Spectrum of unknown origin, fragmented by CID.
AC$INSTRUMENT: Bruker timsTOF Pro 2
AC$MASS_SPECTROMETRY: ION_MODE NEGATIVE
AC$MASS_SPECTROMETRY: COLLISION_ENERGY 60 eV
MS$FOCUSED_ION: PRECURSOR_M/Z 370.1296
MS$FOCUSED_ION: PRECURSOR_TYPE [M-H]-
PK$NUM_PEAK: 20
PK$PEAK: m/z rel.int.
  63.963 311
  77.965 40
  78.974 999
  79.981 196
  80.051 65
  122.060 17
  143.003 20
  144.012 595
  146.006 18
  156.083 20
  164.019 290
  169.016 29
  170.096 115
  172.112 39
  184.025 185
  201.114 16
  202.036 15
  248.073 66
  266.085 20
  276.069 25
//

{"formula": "C18H23F2NO3S", "smiles": "O=S(=O)(CC1CC(F)(F)C1)NC1c2ccccc2CC12CCOCC2", "name": "1-(3,3-difluorocyclobutyl)-N-{1,3-dihydrospiro[indene-2,4'-oxan]-3-yl}methanesulfonamide"}
